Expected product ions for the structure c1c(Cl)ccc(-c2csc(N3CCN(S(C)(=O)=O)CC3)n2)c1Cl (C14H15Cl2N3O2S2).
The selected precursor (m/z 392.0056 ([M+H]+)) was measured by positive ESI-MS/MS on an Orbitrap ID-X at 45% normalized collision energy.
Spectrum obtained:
270.9858:79[C11H9Cl2N2S+] 257.9779:129 256.9703:462[C10H7Cl2N2S+] 244.9702:999[C9H7Cl2N2S+] 243.9623:799 229.9595:105[C9H6Cl2NS+] 154.0581:148 153.0547:238
